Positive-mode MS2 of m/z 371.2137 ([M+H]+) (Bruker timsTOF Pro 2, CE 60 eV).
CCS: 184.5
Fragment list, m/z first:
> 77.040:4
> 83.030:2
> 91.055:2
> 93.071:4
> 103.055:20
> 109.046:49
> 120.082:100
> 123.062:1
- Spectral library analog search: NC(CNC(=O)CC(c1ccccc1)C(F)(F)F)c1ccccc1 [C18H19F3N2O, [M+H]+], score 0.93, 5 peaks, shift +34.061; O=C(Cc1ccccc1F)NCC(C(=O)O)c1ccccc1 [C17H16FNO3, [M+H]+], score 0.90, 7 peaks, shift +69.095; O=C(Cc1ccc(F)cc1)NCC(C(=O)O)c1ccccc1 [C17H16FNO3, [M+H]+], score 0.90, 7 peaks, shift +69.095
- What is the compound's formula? C22H27FN2O2
- Any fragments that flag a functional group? 109.046 = fluorobenzyl
- Substructures: amide; benzene ring; aryl fluoride
- Output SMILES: CC(=O)NC(Cc1ccccc1)C(=O)NC(Cc1ccc(F)cc1)C(C)C
- What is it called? (2S)-2-acetamido-N-[1-(4-fluorophenyl)-3-methylbutan-2-yl]-3-phenylpropanamide
